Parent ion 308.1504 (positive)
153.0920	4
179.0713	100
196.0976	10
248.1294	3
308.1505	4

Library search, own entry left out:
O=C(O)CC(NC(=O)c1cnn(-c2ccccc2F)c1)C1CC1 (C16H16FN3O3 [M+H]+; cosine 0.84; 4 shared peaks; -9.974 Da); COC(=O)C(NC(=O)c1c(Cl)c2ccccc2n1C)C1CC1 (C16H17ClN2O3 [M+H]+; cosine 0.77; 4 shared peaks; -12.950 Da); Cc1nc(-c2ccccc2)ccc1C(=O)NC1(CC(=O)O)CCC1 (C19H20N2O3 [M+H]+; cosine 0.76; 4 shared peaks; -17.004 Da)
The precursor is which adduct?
[M+H]+
Formulas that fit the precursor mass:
C16H21NO5 (+3.7 ppm), C11H22ClN5O3 (+6.5 ppm), C7H20F3N7OS (+9.5 ppm), C12H23FN3O3P (-9.7 ppm); 24 CHNOPSFCl formulas within 10 ppm
Which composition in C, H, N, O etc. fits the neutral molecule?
C16H21NO5
Fragment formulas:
248.1294 C14H18NO3+; 196.0976 C10H14NO3+; 179.0713 C10H11O3+; 153.0920 C9H13O2+
What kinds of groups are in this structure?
carboxylic acid; amide; methoxy; benzene ring
Best-matching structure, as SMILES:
COc1cc(C(=O)NC(CC(=O)O)C2CC2)cc(OC)c1C
Instrument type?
Bruker timsTOF Pro 2
Which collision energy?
20 eV
Collision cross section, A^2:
174.3
